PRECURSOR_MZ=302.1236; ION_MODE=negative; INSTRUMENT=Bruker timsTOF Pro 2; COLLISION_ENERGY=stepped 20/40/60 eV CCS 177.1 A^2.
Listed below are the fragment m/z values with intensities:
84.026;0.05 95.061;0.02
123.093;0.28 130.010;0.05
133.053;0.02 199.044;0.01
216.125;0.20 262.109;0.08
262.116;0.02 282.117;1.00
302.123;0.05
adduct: [M-H]-
formula: C12H16F3N5O
smiles: O=C(NC1CC1C(F)(F)F)c1cnnn1C1CCNCC1
